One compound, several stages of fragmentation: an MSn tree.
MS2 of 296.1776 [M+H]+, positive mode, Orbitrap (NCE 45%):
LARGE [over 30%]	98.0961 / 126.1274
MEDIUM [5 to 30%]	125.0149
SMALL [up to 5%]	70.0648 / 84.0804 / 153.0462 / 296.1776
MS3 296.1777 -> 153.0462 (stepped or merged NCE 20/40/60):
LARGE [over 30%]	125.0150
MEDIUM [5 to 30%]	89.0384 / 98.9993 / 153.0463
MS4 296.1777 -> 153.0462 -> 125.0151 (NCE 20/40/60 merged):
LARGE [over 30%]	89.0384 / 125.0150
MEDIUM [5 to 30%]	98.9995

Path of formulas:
C17H27ClNO+ -(C8H17NO)-> C9H10Cl+ -(C2H4)-> C7H6Cl+
What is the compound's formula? C17H26ClNO. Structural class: Halobenzenes. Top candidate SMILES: O(CCCc1ccc(Cl)cc1)CCCN1CCCCC1. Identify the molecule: Pitolisant.
